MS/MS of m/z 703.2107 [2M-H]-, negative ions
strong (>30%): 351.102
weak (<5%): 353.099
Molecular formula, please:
C16H20N2O5S
Main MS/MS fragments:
351.102 C16H19N2O5S-
What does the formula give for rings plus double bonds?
8
MS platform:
Bruker timsTOF Pro 2
Which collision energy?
20 eV
CCS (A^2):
255.5
